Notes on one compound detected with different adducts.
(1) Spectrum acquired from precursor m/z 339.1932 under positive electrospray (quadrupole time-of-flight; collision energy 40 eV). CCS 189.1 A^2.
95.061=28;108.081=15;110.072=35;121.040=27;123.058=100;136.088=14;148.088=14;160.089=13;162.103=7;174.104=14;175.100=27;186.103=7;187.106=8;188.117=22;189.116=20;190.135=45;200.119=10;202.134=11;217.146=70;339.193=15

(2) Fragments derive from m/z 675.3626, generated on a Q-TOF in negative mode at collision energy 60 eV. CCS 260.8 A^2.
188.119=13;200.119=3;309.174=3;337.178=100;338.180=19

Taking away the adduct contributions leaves 338.1859 from 339.1932 as [M+H]+, 338.1849 from 675.3626 as [2M-H]-.
Which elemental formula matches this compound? C18H22N6O. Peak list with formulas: from the [M+H]+ precursor, 217.146 C12H17N4+, 190.135 C11H16N3+, 123.058 C6H7N2O+, 110.072 C5H8N3+, 95.061 C5H7N2+. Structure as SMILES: Cc1cc(C(=O)N2CC(c3nc(C4CC4)n[nH]3)C(C3CC3)C2)cnn1.
